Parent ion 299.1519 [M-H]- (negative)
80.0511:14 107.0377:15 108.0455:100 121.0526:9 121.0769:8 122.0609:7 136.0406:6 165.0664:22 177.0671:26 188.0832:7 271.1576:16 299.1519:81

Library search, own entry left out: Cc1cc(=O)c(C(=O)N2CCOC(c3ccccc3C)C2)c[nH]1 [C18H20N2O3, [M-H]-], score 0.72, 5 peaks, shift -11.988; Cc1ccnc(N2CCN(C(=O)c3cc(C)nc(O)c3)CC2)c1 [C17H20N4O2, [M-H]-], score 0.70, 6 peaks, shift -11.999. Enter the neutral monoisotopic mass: 300.1586. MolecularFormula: C16H20N4O2. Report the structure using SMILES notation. Cc1cc(C(=O)N(C)CC2CCc3nccn3C2)cc(O)n1. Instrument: Bruker timsTOF Pro 2. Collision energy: 40 eV. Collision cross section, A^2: 179.1.
